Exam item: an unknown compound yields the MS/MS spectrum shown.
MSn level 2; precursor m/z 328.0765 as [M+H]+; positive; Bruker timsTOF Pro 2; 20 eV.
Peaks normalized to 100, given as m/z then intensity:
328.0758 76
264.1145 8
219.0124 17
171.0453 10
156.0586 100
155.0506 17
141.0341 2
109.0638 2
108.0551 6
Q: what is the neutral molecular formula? C13H14FN3O4S
SMILES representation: c1nccnc1N(C)S(=O)(=O)c1cc(OC)c(OC)cc1F
